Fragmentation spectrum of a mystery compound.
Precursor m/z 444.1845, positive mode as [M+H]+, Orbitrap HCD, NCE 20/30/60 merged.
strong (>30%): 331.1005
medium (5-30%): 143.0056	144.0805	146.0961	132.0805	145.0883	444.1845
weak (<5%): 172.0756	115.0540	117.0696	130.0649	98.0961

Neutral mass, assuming [M+H]+: 444.1845 - 1.0073 = 443.1772 Da.
84 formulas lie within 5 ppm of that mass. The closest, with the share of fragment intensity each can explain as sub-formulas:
C17H29N7O3S2 -0.2 ppm, 100%
C24H27ClFN3O2 -0.8 ppm, 100%
C16H25N7O8 +1.7 ppm, 100%
Fragment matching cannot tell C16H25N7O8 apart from C24H27ClFN3O2; the correct formula is C24H27ClFN3O2 (-0.8 ppm, RDBE 12).
MS2 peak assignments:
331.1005 C18H17ClFN2O+, loss of C6H11NO
146.0961 C10H12N+, loss of C14H16ClFN2O2
144.0805 C10H10N+, loss of C14H18ClFN2O2
143.0056 C7H5ClF+, loss of C17H23N3O2
132.0805 C9H10N+, loss of C15H18ClFN2O2
These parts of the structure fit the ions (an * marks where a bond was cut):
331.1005 *C1c2ccccc2CCN1CC(=O)NCc1ccc(F)cc1Cl
146.0961 *CN1CCc2ccccc2C1*
144.0805 *CN1CCc2ccccc2C1*
143.0056 *Cc1ccc(F)cc1Cl
Identified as N-[(2-CHLORO-4-FLUOROPHENYL)METHYL]-2-[1-(PIPERIDINE-1-CARBONYL)-1,2,3,4-TETRAHYDROISOQUINOLIN-2-YL]ACETAMIDE (C24H27ClFN3O2); SMILES: C1(C(=O)N2CCCCC2)c2ccccc2CCN1CC(=O)NCc1ccc(F)cc1Cl
